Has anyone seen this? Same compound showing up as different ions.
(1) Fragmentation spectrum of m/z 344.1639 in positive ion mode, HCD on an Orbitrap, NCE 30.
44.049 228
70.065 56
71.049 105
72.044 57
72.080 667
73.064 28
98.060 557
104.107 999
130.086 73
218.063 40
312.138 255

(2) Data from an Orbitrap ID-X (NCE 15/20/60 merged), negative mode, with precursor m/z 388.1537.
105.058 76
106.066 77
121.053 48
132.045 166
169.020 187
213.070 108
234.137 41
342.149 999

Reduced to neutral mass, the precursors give 343.1566 from 344.1639 as [M+H]+, 343.1555 from 388.1537 as [M+HCOO]-.
Formula: C15H25N3O4S
Fragments: from the [M+HCOO]- precursor, 342.149 C15H24N3O4S-; 213.070 C9H13N2O2S-; 169.020 C7H7NO2S-; 132.045 C8H6NO-; 106.066 C7H8N-
Smiles: COCCCN(C)C(=O)Nc1ccc(S(=O)(=O)N(C)C)c(C)c1
